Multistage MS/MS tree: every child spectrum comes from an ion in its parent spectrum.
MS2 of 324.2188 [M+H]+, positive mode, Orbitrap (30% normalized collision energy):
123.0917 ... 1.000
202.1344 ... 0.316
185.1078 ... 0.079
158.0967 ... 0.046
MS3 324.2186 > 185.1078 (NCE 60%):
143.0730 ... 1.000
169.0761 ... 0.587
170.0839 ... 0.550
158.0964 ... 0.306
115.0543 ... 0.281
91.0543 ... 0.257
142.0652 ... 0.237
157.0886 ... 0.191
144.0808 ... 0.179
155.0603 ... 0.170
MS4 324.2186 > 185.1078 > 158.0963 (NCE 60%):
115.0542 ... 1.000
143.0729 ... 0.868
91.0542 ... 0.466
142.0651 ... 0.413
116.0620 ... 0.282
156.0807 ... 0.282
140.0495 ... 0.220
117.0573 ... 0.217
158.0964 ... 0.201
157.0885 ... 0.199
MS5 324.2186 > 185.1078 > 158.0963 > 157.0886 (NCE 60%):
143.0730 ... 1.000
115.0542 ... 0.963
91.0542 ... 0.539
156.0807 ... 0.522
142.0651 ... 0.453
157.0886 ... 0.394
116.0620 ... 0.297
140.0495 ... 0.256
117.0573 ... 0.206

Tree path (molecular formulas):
C19H26N5+ -(C7H13N3)-> C12H13N2+ -(CHN)-> C11H12N+ -(H)-> C11H11N+
1. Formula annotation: C19H25N5
2. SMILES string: Cc1ccc(C)c(-n2ncc(NC(C)c3cc(C)n(C)n3)c2C)c1
3. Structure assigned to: N-[1-(1,5-dimethyl-1H-pyrazol-3-yl)ethyl]-1-(2,5-dimethylphenyl)-5-methyl-1H-pyrazol-4-amine
